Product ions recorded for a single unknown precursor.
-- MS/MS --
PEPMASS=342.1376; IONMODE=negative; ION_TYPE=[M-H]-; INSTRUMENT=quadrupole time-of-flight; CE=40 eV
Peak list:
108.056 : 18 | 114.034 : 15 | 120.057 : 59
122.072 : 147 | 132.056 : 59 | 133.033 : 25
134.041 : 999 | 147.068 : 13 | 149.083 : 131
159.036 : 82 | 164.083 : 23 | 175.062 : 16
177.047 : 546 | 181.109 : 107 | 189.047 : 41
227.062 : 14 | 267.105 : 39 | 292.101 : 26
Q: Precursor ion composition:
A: C17H17FN5O2-
Q: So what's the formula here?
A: C17H18FN5O2
Q: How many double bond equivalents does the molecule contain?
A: 11
Q: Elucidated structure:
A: COC1CC(c2nc(C)n[nH]2)N(C(=O)c2cc3cc(F)ccc3[nH]2)C1
